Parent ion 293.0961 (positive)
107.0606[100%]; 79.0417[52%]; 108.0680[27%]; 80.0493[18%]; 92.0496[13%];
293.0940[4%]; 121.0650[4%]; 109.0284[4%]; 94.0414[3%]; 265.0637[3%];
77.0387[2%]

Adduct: [M+H]+
Formula: C14H16N2O3S
Fragments: 265.0637 C12H13N2O3S+, 121.0650 C8H9O+, 108.0680 C6H8N2+, 107.0606 C6H7N2+, 94.0414 C6H6O+, 92.0496 C6H6N+, 80.0493 C5H6N+, 79.0417 C5H5N+
Rdbe: 8
Smiles: CCOc1ccc(S(=O)(=O)NCc2cccnc2)cc1
Instrument: Bruker timsTOF Pro 2
Collision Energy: 40 eV
Ccs: 173.4
